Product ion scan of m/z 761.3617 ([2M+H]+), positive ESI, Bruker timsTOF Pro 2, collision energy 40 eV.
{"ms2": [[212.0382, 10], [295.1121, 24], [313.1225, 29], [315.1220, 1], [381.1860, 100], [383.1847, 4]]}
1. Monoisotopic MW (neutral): 380.1770
2. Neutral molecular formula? C19H28N2O4S
3. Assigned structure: Cc1cc(C(=O)N2CCC(OC3CCCC3)CC2)cc(S(N)(=O)=O)c1C
